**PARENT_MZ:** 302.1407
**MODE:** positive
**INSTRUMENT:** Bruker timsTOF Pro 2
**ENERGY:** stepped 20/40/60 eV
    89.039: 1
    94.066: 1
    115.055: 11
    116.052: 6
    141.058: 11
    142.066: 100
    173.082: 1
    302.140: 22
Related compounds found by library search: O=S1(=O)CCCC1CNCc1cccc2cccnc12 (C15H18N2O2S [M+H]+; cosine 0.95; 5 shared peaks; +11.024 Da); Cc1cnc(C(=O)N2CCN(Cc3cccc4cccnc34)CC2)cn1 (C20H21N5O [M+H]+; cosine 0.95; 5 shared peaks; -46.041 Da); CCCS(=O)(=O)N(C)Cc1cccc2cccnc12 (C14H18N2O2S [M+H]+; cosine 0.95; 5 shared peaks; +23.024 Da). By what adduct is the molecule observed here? [M+H]+. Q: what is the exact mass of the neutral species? 301.1327. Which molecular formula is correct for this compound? C18H15N5. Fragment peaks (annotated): 142.066 C10H8N+; 141.058 C10H7N+. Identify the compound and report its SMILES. c1c(NCc2cccc3cccnc23)cccc1-c1nnc[nH]1.
